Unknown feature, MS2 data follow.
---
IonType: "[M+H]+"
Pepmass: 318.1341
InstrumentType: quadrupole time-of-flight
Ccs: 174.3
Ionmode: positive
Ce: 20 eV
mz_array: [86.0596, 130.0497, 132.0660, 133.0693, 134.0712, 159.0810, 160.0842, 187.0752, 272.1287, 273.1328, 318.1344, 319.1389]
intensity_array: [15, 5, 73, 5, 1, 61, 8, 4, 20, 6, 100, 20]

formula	C17H19NO5
name	4-[2-(5,6-dimethyl-1-benzofuran-3-yl)acetyl]morpholine-2-carboxylic acid
smiles	C1C(C(=O)O)OCCN1C(=O)Cc1coc2cc(C)c(C)cc12
